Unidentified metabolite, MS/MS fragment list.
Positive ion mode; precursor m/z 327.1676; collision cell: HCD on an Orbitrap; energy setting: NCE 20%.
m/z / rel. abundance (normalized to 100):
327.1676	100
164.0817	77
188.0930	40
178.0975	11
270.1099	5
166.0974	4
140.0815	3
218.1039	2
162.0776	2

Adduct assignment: [M+H]+
So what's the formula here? C15H18N8O
Inferred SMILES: Cc1nnc2ccc(N3CC(N(C)c4nccn(C)c4=O)C3)nn12
